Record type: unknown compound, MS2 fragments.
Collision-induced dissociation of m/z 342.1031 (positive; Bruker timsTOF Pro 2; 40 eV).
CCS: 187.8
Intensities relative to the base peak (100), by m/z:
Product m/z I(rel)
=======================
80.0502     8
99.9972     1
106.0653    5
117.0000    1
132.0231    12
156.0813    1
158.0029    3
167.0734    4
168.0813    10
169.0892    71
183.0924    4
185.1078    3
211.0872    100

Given [M+H]+, one obtains M = 342.1031 - 1.0073 = 341.0958 Da.
Taking C16H15N5O2S from the 80 candidates at 10 ppm (+3.5 ppm error, RDBE 12).
So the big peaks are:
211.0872 C13H11N2O+, loss of C3H5N3OS
169.0892 C12H11N+, loss of C4H5N4O2S
168.0813 C12H10N+, loss of C4H6N4O2S
132.0231 C3H6N3OS+, loss of C13H10N2O
80.0502 C5H6N+, loss of C11H10N4O2S
Portions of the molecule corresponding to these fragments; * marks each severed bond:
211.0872 *C(=O)NC(c1ccccc1)c1ccncc1
169.0892 *C(c1ccccc1)c1ccncc1
168.0813 *C(c1ccccc1)c1ccncc1
132.0231 *Nc1nnc(OC)s1
The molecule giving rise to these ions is c1cc(C(NC(=O)Nc2nnc(OC)s2)c2ccccc2)ccn1 (C16H15N5O2S).
